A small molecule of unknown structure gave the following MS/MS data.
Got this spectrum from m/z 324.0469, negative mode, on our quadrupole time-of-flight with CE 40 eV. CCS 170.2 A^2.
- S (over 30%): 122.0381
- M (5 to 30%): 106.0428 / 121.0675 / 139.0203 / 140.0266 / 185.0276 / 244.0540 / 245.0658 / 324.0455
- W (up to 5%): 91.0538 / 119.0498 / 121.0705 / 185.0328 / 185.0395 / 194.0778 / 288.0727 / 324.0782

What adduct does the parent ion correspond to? [M-H]-. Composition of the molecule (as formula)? C15H16ClNO3S. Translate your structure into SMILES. COc1ccc(C)cc1S(=O)(=O)Nc1cc(Cl)ccc1C. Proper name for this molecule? N-(5-chloro-2-methylphenyl)-2-methoxy-5-methylbenzene-1-sulfonamide.
